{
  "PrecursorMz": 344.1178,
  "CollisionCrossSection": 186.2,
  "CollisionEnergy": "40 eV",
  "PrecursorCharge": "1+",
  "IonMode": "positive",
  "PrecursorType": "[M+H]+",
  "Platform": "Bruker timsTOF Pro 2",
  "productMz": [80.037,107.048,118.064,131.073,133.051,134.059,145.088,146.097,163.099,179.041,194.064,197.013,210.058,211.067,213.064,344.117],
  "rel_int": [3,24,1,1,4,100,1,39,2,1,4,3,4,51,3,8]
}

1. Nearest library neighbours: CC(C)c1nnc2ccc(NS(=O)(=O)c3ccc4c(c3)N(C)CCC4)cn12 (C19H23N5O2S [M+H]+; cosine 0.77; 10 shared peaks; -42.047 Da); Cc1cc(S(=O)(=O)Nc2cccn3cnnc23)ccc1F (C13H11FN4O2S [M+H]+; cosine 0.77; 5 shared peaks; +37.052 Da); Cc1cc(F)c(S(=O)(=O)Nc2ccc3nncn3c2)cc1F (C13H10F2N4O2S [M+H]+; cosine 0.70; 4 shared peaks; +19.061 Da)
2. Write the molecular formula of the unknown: C16H17N5O2S
3. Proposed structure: CN1CCCc2ccc(S(=O)(=O)Nc3ccc4nncn4c3)cc21
